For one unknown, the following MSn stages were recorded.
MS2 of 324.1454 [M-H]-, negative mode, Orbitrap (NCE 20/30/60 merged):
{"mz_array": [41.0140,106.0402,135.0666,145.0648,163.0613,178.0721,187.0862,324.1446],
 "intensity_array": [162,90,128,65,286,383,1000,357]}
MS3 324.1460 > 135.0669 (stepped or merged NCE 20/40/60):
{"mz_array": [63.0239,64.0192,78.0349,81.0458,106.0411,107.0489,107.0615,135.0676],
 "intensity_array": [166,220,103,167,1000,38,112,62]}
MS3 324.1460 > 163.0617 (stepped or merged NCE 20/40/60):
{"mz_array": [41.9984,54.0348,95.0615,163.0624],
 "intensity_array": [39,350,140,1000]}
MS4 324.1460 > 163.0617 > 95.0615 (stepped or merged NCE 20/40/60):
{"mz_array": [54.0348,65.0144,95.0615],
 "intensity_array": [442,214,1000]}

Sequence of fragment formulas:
C17H18N5O2- -(C11H11NO2)-> C6H7N4-
C17H18N5O2- -(C10H11NO)-> C7H7N4O- -(C2N2O)-> C5H7N2-
Formula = C17H19N5O2
Smiles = n1(C)nc(C)cc1-c1nnc(NC(=O)Cc2ccc(C)c(C)c2)o1
